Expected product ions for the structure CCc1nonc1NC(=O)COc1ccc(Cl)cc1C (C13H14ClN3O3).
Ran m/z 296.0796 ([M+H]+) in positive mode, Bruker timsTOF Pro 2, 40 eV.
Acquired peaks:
125.0157 / 999 C7H6Cl+, 155.0263 / 350 C8H8ClO+, 91.0541 / 131 C7H7+, 109.0396 / 125, 89.0386 / 120 C7H5+, 127.0309 / 113 C7H8Cl+, 142.0187 / 106, 107.0495 / 89 C7H7O+, 72.0437 / 53, 112.0514 / 49 C4H6N3O+
Ion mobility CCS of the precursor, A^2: 166.6
